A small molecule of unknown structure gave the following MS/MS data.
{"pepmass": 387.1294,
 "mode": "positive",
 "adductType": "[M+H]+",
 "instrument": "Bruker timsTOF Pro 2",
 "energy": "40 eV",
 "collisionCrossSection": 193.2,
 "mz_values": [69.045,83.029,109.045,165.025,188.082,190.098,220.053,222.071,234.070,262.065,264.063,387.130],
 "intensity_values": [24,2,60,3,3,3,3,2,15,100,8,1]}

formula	C19H19FN4O2S
smiles	COc1ccccc1-n1c(C)nnc1SCC(=O)NCc1ccc(F)cc1
